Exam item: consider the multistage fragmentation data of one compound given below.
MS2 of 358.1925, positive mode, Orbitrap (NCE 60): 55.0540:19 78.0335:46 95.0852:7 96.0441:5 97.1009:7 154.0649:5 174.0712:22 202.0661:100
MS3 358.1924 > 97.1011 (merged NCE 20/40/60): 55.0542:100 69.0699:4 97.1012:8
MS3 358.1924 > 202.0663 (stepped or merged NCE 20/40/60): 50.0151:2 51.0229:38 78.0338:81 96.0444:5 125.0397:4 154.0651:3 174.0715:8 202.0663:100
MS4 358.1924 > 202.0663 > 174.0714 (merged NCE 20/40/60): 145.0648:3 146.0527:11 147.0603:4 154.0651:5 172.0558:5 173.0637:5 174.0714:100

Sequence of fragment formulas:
C20H25FN3O2+ -(C13H12FN3O2)-> C7H13+
C20H25FN3O2+ -(C8H16N2O)-> C12H9FNO+ -(CO)-> C11H9FN+
Question: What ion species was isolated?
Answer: [M+H]+
Question: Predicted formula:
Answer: C20H24FN3O2
Question: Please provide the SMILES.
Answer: CC1(N)CCCCC1C(=O)NCc1ccc(Oc2cccnc2)c(F)c1
